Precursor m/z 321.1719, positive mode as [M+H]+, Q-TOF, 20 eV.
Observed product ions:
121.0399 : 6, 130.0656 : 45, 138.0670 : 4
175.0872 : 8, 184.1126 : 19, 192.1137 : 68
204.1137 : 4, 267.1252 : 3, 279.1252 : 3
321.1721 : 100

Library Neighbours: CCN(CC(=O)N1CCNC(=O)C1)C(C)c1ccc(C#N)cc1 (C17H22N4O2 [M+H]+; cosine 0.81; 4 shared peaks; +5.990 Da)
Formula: C19H20N4O
Smiles: O=C(NCc1cc2ccccc2[nH]1)c1ccc(NCC2CC2)nc1
